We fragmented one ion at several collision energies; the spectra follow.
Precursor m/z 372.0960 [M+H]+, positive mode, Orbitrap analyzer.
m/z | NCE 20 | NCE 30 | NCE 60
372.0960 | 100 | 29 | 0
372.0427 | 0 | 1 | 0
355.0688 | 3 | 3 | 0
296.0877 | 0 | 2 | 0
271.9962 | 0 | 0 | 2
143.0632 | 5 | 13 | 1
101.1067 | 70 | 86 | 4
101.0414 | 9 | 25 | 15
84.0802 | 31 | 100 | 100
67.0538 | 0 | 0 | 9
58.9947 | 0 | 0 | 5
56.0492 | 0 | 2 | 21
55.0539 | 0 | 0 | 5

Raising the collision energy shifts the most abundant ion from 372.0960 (C14H16F6N3S+) to 84.0802 (C5H10N+).
- What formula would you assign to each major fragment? 143.0632 C6H11N2S+, 101.1067 C5H13N2+, 84.0802 C5H10N+, 56.0492 C3H6N+
- Give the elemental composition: C14H15F6N3S
- Top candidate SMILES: FC(F)(F)c1cc(NC(=S)NCC2CCCN2)cc(C(F)(F)F)c1
